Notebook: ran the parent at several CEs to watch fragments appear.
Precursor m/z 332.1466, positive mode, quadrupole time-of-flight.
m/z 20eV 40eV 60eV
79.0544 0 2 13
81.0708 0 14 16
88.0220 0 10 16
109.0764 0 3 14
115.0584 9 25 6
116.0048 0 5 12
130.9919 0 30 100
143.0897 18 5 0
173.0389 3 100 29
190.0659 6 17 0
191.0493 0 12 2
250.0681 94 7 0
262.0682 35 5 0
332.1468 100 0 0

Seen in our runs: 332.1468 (C14H26N3O2S2+) tops the low-energy scan, 130.9919 (C3H3N2O2S+) tops the high-energy scan.
Q: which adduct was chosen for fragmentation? [M+H]+
Which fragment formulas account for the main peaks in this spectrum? 262.0682 C9H16N3O2S2+, 250.0681 C8H16N3O2S2+, 143.0897 C8H15S+, 130.9919 C3H3N2O2S+, 115.0584 C6H11S+, 109.0764 C6H9N2+, 88.0220 C3H6NS+, 81.0708 C6H9+
Best-fit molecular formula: C14H25N3O2S2
Structure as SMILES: CC(C)n1cnc(S(=O)(=O)N2CCSCC2C(C)(C)C)c1
